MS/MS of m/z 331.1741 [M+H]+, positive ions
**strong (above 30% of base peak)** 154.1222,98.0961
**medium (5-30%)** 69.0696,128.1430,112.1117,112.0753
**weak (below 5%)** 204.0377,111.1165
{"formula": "C15H21F3N4O", "rdbe": "6", "groups": "urea, piperidine, pyrimidine, trifluoromethyl", "smiles": "CC1CCN(C(=O)NCc2nccc(C(F)(F)F)n2)CC1(C)C", "instrument": "Orbitrap ID-X", "collision_energy": "NCE 30%"}
